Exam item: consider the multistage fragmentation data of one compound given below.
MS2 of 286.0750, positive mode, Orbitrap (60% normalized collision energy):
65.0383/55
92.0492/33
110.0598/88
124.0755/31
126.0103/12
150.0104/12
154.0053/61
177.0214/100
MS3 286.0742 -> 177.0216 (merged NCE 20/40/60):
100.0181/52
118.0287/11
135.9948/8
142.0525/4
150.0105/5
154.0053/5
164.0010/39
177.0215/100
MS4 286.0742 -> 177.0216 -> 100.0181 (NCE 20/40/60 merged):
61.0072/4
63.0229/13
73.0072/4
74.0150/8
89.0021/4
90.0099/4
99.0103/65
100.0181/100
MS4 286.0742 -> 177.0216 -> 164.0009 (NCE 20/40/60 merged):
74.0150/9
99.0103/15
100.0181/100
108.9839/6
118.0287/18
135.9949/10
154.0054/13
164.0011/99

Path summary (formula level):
C15H13ClN3O+ -(C6H7NO)-> C9H6ClN2+
ADDUCT: [M+H]+
FORMULA: C15H12ClN3O
SMILES: n1(-c2ccc(C)cn2)c(C)nc2cc(Cl)ccc2c1=O
